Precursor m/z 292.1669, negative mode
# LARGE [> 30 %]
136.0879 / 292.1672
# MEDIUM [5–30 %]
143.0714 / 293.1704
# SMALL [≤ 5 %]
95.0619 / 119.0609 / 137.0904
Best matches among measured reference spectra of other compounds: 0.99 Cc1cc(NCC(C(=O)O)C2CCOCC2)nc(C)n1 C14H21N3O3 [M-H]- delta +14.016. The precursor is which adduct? [M-H]-. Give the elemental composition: C15H23N3O3. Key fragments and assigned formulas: 143.0714 C7H11O3-, 136.0879 C7H10N3-. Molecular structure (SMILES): Cc1nc(C)c(C)c(NCC(C(=O)O)C2CCOCC2)n1. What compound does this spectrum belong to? 2-(oxan-4-yl)-3-[(2,5,6-trimethylpyrimidin-4-yl)amino]propanoic acid. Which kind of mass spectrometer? Bruker timsTOF Pro 2. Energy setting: 20/40/60 eV combined. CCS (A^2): 176.1.
